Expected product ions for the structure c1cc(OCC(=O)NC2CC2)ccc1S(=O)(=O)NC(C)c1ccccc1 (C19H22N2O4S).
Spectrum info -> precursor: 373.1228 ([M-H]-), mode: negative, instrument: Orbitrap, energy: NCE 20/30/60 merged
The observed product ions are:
intense (over 30%): 63.962 [O2S-] 93.034 [C6H5O-] 108.021 118.065 [C8H8N-] 155.988 [C6H4O3S-] 182.027 [C8H8NO2S-] 196.075 260.037 276.068 373.121 [C19H21N2O4S-]
moderate (5 to 30%): 77.965 [NO2S-] 315.115 [C17H19N2O2S-]
